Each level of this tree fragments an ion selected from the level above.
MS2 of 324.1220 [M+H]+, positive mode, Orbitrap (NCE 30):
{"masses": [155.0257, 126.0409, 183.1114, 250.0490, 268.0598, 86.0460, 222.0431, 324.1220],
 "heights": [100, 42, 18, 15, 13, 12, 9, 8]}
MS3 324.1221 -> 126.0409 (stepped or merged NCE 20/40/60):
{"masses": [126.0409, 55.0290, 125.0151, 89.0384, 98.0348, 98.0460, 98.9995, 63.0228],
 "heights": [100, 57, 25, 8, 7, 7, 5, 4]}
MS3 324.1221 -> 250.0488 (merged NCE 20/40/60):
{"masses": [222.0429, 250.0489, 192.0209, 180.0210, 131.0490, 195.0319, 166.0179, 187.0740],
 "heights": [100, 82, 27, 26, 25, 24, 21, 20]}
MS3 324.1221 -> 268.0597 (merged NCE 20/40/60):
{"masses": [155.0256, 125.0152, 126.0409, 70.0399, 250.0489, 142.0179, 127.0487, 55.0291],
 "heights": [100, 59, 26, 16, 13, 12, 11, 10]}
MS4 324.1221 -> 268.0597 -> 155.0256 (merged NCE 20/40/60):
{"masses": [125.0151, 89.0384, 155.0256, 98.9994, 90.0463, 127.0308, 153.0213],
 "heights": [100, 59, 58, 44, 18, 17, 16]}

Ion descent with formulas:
C14H19ClN5O2+ -(C11H15ClO)-> C3H4N5O+
C14H19ClN5O2+ -(C4H10O)-> C10H9ClN5O+
C14H19ClN5O2+ -(C4H8)-> C10H11ClN5O2+ -(C2H3N5O)-> C8H8ClO+
1. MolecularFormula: C14H18ClN5O2
2. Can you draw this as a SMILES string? CCCCn1nnc(NC(=O)COc2ccc(Cl)cc2C)n1
3. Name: N-(2-butyl-2H-tetrazol-5-yl)-2-(4-chloro-2-methylphenoxy)acetamide
